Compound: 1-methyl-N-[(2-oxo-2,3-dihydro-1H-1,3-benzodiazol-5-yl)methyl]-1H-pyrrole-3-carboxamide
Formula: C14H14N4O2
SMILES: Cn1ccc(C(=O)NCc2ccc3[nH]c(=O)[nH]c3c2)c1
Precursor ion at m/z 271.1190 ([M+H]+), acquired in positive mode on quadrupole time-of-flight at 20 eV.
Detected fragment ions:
108.044 16 <C6H6NO+>
125.071 9 <C6H9N2O+>
147.056 100 <C8H7N2O+>
Collision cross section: 166.9
